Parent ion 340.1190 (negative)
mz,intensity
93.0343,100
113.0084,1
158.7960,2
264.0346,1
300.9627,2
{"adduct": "[M-H]-", "neutral_mass": "341.1263", "candidate_formulas": "C19H19NO5 (-0.1 ppm), C20H15N5O (-4.1 ppm), C17H16FN5O2 (-7.4 ppm), C11H24ClN5O3S (-7.5 ppm); 59 CHNOPSFCl formulas within 10 ppm", "formula": "C19H19NO5", "precursor_ion": "C19H18NO5-", "smiles": "O=C(O)CC1COCCN1C(=O)c1ccc(Oc2ccccc2)cc1", "instrument": "Bruker timsTOF Pro 2", "collision_energy": "60 eV", "ccs": "199.8"}
